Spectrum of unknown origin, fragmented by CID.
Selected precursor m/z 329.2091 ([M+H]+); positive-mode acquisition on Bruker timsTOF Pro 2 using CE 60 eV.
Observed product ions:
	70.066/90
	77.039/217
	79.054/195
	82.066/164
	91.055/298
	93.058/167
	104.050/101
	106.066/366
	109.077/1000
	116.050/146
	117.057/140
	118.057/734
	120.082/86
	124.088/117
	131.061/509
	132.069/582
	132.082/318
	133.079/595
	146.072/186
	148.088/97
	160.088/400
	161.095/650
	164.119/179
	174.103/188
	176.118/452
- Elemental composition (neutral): C17H24N6O
- Structure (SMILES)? Cc1c(CC(=O)N2CCCC2c2ccc(N(C)C)nn2)cnn1C
